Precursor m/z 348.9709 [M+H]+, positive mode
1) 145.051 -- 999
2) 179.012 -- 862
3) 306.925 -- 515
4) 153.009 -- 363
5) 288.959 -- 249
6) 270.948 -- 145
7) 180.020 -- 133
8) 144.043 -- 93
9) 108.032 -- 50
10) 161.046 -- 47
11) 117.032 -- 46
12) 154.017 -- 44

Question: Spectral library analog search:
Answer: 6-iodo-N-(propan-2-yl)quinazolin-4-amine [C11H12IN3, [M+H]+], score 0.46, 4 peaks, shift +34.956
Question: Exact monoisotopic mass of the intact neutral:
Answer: 347.9639
Question: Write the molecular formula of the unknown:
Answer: C10H10ClIN4
Question: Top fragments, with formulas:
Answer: 306.925 C7H5ClIN4+; 270.948 C7H4IN4+; 180.020 C7H5ClN4+; 179.012 C7H4ClN4+; 145.051 C7H5N4+; 144.043 C7H4N4+
Question: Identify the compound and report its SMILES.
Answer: CC(C)n1cc(-c2ccnc(Cl)n2)c(I)n1
Question: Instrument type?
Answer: Orbitrap ID-X
Question: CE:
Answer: NCE 60%
